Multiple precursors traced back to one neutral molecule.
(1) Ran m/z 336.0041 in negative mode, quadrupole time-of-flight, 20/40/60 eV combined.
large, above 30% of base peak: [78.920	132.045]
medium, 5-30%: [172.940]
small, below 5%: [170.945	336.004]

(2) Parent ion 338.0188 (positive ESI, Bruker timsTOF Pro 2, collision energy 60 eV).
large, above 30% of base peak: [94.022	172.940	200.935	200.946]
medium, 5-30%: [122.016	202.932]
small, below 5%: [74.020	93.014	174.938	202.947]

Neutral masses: 337.0114 from 336.0041 as [M-H]-, 337.0115 from 338.0188 as [M+H]+.
1. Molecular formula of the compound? C15H13BrFNO2
2. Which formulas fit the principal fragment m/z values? from the [M-H]- precursor, 172.940 C6H3BrF-; 132.045 C8H6NO-; 78.920 Br-
3. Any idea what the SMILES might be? O=C(Nc1ccc(CCO)cc1)c1c(F)cccc1Br
4. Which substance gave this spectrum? 2-bromo-6-fluoro-N-[4-(2-hydroxyethyl)phenyl]benzamide
